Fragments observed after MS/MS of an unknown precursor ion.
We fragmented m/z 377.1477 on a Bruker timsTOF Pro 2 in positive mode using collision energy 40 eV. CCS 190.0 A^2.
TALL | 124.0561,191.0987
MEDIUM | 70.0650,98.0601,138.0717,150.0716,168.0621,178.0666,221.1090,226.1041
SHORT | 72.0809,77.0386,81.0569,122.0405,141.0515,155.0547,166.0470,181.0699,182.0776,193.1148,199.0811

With [M+H]+ as the ion type, we get M = 377.1477 - 1.0073 = 376.1404.
Mass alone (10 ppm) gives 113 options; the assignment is C20H19F3N2O2, error +1.5 ppm, RDBE 11.
Top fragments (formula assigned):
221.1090 C12H14FN2O+, loss of C8H6F2O
168.0621 C9H8F2N+, loss of C11H12FNO2
150.0716 C9H9FN+, loss of C11H11F2NO2
138.0717 C8H9FN+, loss of C12H11F2NO2
124.0561 C7H7FN+, loss of C13H13F2NO2
98.0601 C5H8NO+, loss of C15H12F3NO
70.0650 C4H8N+, loss of C16H12F3NO2; pyrrolinium (proline/pyrrolidine immonium)
Structural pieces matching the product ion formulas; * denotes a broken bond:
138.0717 *CCN(*)c1ccccc1F
124.0561 *CN(*)c1ccccc1F
Everything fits 3-[2-(3,4-difluorophenyl)morpholin-4-yl]-1-(2-fluorophenyl)pyrrolidin-2-one, C20H19F3N2O2, SMILES O=C1C(N2CCOC(c3ccc(F)c(F)c3)C2)CCN1c1ccccc1F.
